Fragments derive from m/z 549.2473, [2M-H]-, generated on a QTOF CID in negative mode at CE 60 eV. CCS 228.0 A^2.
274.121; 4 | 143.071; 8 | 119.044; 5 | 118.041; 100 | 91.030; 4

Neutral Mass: 275.1270
Formula: C14H17N3O3
Precursor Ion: C28H33N6O6-
Groups: carboxylic acid; nitrile; pyridine
Smiles: N#Cc1ccnc(NCC(C(=O)O)C2CCOCC2)c1
